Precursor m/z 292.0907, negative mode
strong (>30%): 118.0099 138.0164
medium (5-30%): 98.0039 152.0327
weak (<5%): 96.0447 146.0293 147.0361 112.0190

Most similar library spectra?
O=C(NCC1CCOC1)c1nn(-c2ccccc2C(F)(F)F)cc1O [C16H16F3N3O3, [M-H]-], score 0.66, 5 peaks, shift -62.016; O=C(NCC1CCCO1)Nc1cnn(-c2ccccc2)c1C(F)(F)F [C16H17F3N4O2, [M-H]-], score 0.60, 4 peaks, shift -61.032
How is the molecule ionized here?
[M-H]-
Write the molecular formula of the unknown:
C14H13F2N3O2
Suggested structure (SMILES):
C(=O)(NCc1cc(F)c(C#N)c(F)c1)C1CCCC(=O)N1
Instrument:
Bruker timsTOF Pro 2
CE:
60 eV
CCS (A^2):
166.3
